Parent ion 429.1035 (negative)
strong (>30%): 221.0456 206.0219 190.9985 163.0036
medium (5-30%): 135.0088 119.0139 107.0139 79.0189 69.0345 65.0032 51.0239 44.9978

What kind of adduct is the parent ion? [M+HCOO]-. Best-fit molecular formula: C17H20O10. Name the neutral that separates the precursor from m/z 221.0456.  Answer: C7H12O7. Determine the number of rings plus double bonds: 8. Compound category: Coumarins and derivatives / Coumarin glycosides. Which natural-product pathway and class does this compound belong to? Shikimates and Phenylpropanoids > Coumarins > Simple coumarins. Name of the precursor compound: Calycanthoside. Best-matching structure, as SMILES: COc1cc2ccc(=O)oc2c(OC)c1OC1OC(CO)C(O)C(O)C1O. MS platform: Orbitrap ID-X, MSn scans merged into one pseudo-MS2. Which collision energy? merged NCE 15/20/40/60.
